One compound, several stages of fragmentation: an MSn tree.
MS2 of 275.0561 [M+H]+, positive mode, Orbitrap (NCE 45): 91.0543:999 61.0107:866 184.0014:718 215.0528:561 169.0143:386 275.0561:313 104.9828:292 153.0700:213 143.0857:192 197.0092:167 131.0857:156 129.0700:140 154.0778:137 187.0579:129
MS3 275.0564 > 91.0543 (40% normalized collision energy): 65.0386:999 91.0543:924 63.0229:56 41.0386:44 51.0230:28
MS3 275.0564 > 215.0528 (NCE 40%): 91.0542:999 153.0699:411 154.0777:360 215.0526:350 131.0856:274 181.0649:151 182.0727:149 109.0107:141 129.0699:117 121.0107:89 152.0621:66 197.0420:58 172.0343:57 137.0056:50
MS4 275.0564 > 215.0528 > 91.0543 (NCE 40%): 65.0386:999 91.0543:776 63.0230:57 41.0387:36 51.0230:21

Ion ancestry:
C15H15OS2+ -(C2H4S)-> C13H11OS+
Question: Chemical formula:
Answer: C15H14OS2
Question: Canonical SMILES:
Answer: O=C1C(=Cc2ccccc2)CCC1=C1SCCS1
